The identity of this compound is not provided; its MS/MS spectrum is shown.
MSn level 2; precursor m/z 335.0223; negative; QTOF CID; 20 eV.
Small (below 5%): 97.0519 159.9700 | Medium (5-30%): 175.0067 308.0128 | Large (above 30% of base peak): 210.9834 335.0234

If [M-H]- is correct, the neutral compound is 335.0223 + 1.0073 = 336.0296 Da.
formula_candidates=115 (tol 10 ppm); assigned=C13H10Cl2N6O; error=+0.8 ppm; rdbe=11
My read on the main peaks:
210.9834 C9H5Cl2N2-, loss of C4H4N4O
175.0067 C9H4ClN2-, loss of C4H5ClN4O
Fragment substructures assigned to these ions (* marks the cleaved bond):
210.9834 *c1cnn(-c2ccc(Cl)cc2Cl)c1
Identity: 1-(2,4-dichlorophenyl)-N-(1-methyl-1H-1,2,4-triazol-5-yl)-1H-pyrazole-4-carboxamide, C13H10Cl2N6O, structure Cn1ncnc1NC(=O)c1cnn(-c2ccc(Cl)cc2Cl)c1.
